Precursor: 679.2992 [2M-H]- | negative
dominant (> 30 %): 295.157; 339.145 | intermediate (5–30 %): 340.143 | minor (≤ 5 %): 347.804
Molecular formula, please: C18H20N4O3. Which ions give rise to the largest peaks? 339.145 C18H19N4O3-; 295.157 C17H19N4O-. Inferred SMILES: Cn1nc(C2CC2)nc1CC(=O)N1CCc2ccccc2C1C(=O)O. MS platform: Bruker timsTOF Pro 2. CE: 20 eV. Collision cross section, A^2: 266.6.
